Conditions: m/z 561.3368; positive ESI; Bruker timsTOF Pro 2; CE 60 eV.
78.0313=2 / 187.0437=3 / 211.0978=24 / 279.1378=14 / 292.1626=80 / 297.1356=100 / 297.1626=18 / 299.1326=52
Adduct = [2M+Na]+
Formula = C13H23N3O3
Fragments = 292.1626 C13H23N3NaO3+
Smiles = CC(C)OC(=O)N1CCC(NC(=O)NC2CC2)CC1
Name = propan-2-yl 4-[(cyclopropylcarbamoyl)amino]piperidine-1-carboxylate
